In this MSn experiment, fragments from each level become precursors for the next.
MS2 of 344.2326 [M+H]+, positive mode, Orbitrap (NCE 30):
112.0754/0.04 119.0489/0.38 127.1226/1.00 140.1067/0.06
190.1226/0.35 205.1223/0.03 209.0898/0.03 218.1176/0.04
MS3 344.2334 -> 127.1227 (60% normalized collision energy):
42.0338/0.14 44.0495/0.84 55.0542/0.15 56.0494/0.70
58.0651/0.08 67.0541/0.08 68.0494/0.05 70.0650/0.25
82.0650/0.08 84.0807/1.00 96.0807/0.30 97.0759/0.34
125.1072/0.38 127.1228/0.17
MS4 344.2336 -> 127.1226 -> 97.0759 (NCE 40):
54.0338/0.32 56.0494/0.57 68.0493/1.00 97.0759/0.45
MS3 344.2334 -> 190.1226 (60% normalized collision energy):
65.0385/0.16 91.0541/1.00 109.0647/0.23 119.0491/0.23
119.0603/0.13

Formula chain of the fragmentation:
C20H30N3O2+ -(C13H15NO2)-> C7H15N2+ -(C2H6)-> C5H9N2+
C20H30N3O2+ -(C8H14N2O)-> C12H16NO+
{"formula": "C20H29N3O2", "smiles": "C(=O)(C(NC(=O)c1ccc(C)cc1)C(C)C)N1CCN2CCCC2C1"}
